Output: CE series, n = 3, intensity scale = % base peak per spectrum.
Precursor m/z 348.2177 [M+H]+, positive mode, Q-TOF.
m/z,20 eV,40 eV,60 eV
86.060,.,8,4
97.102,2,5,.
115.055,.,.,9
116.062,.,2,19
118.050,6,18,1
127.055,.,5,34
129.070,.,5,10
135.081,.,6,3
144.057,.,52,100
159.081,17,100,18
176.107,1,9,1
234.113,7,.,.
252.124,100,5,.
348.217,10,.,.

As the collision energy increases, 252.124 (C13H18NO4+) gives way to 144.057 (C10H8O+) as the dominant ion.
1. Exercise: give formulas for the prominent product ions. 252.124 C13H18NO4+, 159.081 C11H11O+, 144.057 C10H8O+, 129.070 C10H9+, 127.055 C10H7+, 118.050 C4H8NO3+, 116.062 C9H8+
2. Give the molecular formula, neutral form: C20H29NO4
3. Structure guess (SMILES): COc1cccc(C2CC(O)CN2C(=O)COC2CCC(C)CC2)c1
4. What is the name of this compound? 1-[4-hydroxy-2-(3-methoxyphenyl)pyrrolidin-1-yl]-2-[(4-methylcyclohexyl)oxy]ethan-1-one
